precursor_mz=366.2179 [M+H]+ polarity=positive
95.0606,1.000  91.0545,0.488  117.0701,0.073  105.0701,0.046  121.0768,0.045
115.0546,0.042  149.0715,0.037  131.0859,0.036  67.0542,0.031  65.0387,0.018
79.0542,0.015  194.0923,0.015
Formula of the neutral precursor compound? C22H27N3O2
Product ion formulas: 117.0701 C9H9+; 95.0606 C5H7N2+; 91.0545 C7H7+
Marker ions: 91.0545 = benzyl/tropylium
Output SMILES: c1ccccc1C1CCC(CN2C(=O)CC(Cc3cnn(C)c3)C2=O)CC1
So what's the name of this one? 3-[(1-methyl-1H-pyrazol-4-yl)methyl]-1-[(4-phenylcyclohexyl)methyl]pyrrolidine-2,5-dione
Instrument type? Bruker timsTOF Pro 2
Collision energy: 60 eV
CCS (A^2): 192.9
